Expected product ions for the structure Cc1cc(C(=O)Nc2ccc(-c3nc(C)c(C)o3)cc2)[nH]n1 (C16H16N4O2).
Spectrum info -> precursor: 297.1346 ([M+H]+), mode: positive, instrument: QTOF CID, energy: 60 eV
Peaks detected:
90.034;65%
92.050;35%
109.040;88%
118.029;34%
119.061;34%
120.045;53%
145.040;26%
146.024;100%
